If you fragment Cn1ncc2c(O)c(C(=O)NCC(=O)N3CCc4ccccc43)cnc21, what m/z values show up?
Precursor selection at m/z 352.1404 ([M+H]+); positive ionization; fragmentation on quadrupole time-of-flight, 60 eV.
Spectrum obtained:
93.045 (9), 120.056 (8), 120.082 (5), 121.040 (2), 132.057 (7), 148.051 (13), 176.046 (100)
